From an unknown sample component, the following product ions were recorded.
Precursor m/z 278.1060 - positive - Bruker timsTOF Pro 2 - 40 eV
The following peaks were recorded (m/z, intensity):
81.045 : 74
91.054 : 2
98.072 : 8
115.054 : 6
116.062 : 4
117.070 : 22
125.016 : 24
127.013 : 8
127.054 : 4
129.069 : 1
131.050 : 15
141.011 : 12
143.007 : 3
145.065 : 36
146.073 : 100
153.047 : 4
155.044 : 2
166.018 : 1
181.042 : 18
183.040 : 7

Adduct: [M+H]+
Formula: C14H16ClN3O
Smiles: C1CCOc2c(Cl)cccc2C1NCc1ncc[nH]1
Name: 9-chloro-N-[(1H-imidazol-2-yl)methyl]-2,3,4,5-tetrahydro-1-benzoxepin-5-amine
